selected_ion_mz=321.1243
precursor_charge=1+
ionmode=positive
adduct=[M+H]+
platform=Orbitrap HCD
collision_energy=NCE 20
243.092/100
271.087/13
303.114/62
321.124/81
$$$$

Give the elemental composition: C16H17FN2O4
Precursor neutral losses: H2O (water) to 303.114
Top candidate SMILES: COC(=O)C1C(c2cccc(F)c2)c2c([nH][nH]c2=O)CC1(C)O
